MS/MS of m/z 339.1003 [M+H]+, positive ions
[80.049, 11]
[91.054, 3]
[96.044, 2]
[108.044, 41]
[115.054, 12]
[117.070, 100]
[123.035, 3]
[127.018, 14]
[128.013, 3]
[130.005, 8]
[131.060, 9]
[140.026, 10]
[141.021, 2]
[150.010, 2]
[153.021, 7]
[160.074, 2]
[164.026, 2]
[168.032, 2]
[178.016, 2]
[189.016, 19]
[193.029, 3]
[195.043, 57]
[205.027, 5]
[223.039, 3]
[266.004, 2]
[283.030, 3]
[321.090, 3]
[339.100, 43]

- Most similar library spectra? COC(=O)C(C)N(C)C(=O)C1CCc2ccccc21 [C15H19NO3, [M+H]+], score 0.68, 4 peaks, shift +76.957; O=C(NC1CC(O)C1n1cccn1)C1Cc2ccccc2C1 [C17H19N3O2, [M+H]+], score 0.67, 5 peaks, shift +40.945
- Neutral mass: 338.0934
- Elemental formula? C18H15ClN4O
- Notable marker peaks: 91.054 = benzyl/tropylium
- Equivalents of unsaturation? 13
- Top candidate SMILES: O=C(Nc1ccn(-c2ncccc2Cl)n1)C1CCc2ccccc21
- MS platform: Orbitrap ID-X
- CE: merged NCE 20/30/45/60
